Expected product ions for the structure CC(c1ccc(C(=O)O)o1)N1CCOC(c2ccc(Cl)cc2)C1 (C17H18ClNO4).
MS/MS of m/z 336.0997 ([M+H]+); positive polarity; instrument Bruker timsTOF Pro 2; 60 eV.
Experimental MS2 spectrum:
mz,intensity
93.034,100
95.050,7
103.055,3
111.045,3
118.066,2
119.073,4
125.016,4
130.065,4
139.040,36
153.035,2
Collision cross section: 182.2
